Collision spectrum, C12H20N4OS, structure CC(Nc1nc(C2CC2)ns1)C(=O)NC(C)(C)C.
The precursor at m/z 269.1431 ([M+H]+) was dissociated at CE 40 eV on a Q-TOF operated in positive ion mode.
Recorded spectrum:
[74.007, 3] | [100.022, 20] | [101.018, 55] | [142.044, 2] <C5H8N3S+> | [151.033, 3] <C7H7N2S+> | [168.060, 100] <C7H10N3S+>
CCS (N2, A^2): 167.0
